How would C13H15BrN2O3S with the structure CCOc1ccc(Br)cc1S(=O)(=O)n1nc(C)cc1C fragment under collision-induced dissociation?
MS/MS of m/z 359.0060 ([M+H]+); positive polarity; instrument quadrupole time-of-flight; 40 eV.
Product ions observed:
strong (>30%): 142.949 [C5H4Br+] 190.916 [C5H4BrOS+] 218.911 [C6H4BrO2S+]
medium (5-30%): 111.998 138.014 [C7H6OS+]
CCS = 165.3
